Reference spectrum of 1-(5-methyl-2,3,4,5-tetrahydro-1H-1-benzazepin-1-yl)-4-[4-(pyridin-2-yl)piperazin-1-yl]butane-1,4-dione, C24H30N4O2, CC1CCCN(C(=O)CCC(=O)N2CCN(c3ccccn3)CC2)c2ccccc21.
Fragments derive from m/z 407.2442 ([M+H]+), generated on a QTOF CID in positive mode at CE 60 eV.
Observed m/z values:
#mz	abundance (%)	annotation
146.061	100	C9H8NO+
244.134	57	C15H18NO2+
147.092	54	C9H11N2+
132.081	45	C9H10N+
216.139	42	C14H18NO+
128.050	37	C9H6N+
160.076	30	C10H10NO+
132.045	28	C8H6NO+
160.113	22	C11H14N+
162.128	14	C11H16N+
202.087	13	C12H12NO2+
121.077	12	C7H9N2+
